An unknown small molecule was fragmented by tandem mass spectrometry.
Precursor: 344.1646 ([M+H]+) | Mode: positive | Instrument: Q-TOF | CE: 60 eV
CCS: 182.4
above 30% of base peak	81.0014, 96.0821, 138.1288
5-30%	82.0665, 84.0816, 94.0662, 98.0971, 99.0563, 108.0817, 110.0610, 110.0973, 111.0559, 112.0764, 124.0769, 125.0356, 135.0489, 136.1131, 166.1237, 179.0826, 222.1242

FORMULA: C15H25N3O4S
SMILES: Cc1cc(NC(=O)C2CCN(CC(C)CS(C)(=O)=O)CC2)no1
